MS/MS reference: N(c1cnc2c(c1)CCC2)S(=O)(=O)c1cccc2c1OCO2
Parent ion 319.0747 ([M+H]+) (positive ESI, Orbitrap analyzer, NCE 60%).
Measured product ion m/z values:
106.0648: 10 (C7H8N+); 107.0726: 57 (C7H9N+); 133.0757: 7 (C8H9N2+); 134.0834: 100 (C8H10N2+)
